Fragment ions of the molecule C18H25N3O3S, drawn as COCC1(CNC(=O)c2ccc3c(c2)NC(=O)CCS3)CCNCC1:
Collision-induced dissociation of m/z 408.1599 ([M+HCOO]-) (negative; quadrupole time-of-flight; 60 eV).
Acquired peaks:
large (over 30%) | 334.1221	205.0077
medium (5 to 30%) | 148.9945	150.0018	178.0336
small (up to 5%) | 122.0074	176.9884	320.1427
CCS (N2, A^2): 201.9
